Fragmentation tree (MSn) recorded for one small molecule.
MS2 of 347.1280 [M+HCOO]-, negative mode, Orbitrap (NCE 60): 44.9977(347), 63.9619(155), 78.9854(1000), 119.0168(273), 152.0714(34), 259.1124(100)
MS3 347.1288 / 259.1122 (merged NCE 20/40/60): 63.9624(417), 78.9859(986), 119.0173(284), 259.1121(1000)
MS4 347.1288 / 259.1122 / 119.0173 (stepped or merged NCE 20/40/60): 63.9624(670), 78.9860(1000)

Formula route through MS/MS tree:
C14H23N2O6S-, minus C3H4O3 gives C11H19N2O3S-, minus C7H12N2O gives C4H7O2S-
Question: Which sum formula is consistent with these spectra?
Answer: C13H22N2O4S
Question: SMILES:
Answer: CC(=O)N1CCCCC1C(=O)NCC1(S(C)(=O)=O)CC1
